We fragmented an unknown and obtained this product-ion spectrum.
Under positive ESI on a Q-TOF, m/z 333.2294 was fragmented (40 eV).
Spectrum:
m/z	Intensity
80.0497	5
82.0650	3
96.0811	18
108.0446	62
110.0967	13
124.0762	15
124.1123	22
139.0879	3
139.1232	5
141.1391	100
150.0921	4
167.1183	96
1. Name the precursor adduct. [M+H]+
2. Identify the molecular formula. C18H28N4O2
3. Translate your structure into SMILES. CC(C)Oc1ncccc1CNC(=O)N1CCC2CCN(C)CC21
